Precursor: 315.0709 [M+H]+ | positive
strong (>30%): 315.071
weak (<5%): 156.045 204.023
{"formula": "C15H11FN4OS", "smiles": "Cc1cc(C(=O)Nc2nc(-c3cccnc3)cs2)ncc1F", "instrument": "Orbitrap ID-X", "collision_energy": "NCE 20%"}
